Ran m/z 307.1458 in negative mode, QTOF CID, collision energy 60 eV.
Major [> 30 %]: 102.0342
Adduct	[M-H]-
Candidate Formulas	C19H20N2O2 (+1.9 ppm), C11H24N4O4S (+4.1 ppm), C14H26FO4P (-7.1 ppm), C12H25N2O5P (+9.6 ppm), C17H19F3N2 (+9.9 ppm); 27 CHNOPSFCl formulas within 10 ppm
Formula	C19H20N2O2
Fragments	102.0342 C7H4N-
Rdbe	11
Name	3-cyano-N-(2,6,6-trimethyl-4,5,6,7-tetrahydro-1-benzofuran-4-yl)benzamide
Smiles	Cc1cc2c(o1)CC(C)(C)CC2NC(=O)c1cccc(C#N)c1
